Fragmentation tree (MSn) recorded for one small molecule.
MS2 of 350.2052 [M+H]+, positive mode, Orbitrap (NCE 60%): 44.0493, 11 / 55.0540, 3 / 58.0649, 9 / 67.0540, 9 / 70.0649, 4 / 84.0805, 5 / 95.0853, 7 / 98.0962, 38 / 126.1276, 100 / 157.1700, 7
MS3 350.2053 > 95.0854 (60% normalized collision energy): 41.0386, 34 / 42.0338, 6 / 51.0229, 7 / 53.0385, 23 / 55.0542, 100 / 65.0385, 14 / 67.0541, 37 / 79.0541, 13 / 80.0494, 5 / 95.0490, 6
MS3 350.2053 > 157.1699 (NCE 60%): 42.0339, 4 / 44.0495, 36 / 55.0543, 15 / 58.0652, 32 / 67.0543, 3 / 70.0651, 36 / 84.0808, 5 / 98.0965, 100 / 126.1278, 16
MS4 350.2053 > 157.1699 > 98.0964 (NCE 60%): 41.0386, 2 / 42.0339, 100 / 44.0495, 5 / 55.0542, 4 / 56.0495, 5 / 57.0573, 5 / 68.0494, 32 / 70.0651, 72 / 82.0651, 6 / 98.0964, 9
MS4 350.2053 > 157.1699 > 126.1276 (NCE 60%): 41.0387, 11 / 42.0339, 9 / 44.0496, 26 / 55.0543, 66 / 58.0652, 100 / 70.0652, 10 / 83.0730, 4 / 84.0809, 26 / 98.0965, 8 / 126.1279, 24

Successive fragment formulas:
C16H27F3N3O2+ -(C9H16F3N3O2)-> C7H11+
C16H27F3N3O2+ -(C7H6F3NO2)-> C9H21N2+ -(C3H9N)-> C6H12N+
C16H27F3N3O2+ -(C7H6F3NO2)-> C9H21N2+ -(CH5N)-> C8H16N+
Q: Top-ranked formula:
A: C16H26F3N3O2
Q: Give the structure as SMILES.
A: C1CCN(C)C(CCN(C)C(=O)C2CCC(C(F)(F)F)NC2=O)C1
